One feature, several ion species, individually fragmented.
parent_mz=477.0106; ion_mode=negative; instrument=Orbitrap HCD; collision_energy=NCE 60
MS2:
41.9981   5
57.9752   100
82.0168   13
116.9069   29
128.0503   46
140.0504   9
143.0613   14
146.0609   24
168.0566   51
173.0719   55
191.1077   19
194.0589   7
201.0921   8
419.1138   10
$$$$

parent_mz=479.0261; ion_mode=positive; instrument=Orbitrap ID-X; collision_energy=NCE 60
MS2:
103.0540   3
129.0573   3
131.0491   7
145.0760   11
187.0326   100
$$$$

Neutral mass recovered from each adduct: 478.0179 from 477.0106 as [M-H]-; 478.0188 from 479.0261 as [M+H]+.
formula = C21H17Cl3N4OS
fragments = from the [M-H]- precursor, 173.0719 C10H9N2O-; 146.0609 C9H8NO-; 128.0503 C9H6N-; 116.9069 CCl3-; 57.9752 CNS-
name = salubrinal
smiles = O=C(C=Cc1ccccc1)NC(NC(=S)Nc1cccc2cccnc12)C(Cl)(Cl)Cl
